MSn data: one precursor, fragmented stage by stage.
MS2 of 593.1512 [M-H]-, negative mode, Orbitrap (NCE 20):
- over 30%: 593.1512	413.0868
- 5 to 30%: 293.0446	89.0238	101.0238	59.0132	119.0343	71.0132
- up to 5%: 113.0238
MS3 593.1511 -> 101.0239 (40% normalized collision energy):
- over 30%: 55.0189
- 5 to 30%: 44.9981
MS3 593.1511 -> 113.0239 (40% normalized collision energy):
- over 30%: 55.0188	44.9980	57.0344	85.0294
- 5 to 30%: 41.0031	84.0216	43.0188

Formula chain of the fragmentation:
C27H29O15- -(C23H24O12)-> C4H5O3-
C27H29O15- -(C22H24O12)-> C5H5O3-
State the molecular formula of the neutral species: C27H30O15. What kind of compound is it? Phenylpropanoids and polyketides / Flavonoids. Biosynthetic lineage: Shikimates and Phenylpropanoids; Flavonoids. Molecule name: Meloside A. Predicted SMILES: O=c1cc(-c2ccc(O)cc2)oc2cc(O)c(C3OC(CO)C(O)C(O)C3OC3OC(CO)C(O)C(O)C3O)c(O)c12. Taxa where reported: Cucumis sativus, Cucumis melo.
